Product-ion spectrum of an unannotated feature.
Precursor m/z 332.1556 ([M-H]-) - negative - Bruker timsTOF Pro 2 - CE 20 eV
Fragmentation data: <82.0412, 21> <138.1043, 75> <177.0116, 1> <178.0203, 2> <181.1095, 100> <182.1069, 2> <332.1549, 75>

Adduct [M-H]- -> M = 332.1556 + 1.0073 = 333.1629 Da
Candidates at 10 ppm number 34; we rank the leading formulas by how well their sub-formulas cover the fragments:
C16H23N5OS +1.6 ppm, 100%
C18H24ClN3O +6.3 ppm, 100%
C17H24N3O2P +6.8 ppm, 100%
C16H20FN5O2 +8.3 ppm, 100%
C12H23N5O6 -5.9 ppm, 99%
Fragment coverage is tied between C16H23N5OS and C18H24ClN3O; the assignment is C16H23N5OS (+1.6 ppm, RDBE 8).
Fragment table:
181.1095 C8H13N4O-, loss of C8H9NS
138.1043 C7H12N3-, loss of C9H10N2OS
82.0412 C3H4N3-, loss of C13H18N2OS
Which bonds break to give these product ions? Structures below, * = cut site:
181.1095 *NC(=O)Nc1ccnn1C(C)(C)C
138.1043 *Nc1ccnn1C(C)(C)C
82.0412 *Nc1ccnn1*
Result: 3-(1-tert-butyl-1H-pyrazol-5-yl)-1-(2-{4H,5H,6H-cyclopenta[d][1,3]thiazol-2-yl}ethyl)urea | C16H23N5OS | CC(C)(C)n1nccc1NC(=O)NCCc1nc2c(s1)CCC2
